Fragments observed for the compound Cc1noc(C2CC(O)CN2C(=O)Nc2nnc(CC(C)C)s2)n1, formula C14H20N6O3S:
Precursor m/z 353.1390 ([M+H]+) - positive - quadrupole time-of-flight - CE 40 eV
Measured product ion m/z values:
68.050 4
84.082 3
86.060 37
141.048 9
142.009 10
184.055 100
186.050 4
Collision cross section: 185.4
